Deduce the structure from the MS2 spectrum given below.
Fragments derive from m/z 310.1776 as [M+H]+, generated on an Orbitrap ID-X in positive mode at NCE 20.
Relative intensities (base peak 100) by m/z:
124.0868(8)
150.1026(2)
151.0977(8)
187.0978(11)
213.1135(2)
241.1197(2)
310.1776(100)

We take [M+H]+, so the intact neutral weighs 310.1776 - 1.0073 = 309.1703 Da.
Filtering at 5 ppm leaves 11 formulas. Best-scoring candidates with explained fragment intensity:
C16H19N7 +0.4 ppm, 100%
C13H20FN7O -3.3 ppm, 90%
C15H23F4NO -4.1 ppm, 38%
In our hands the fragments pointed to C16H19N7: +0.4 ppm, RDBE 11.
Assigned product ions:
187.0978 C10H11N4+, loss of C6H9N3
151.0977 C7H11N4+, loss of C9H9N3
124.0868 C6H10N3+, loss of C10H10N4
Parts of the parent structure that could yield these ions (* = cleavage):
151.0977 *N1CCN(c2nccn2*)CC1
Hence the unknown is Cc1nc(N2CCN(c3nccn3C)CC2)c2ccncc2n1, corresponding to C16H19N7.
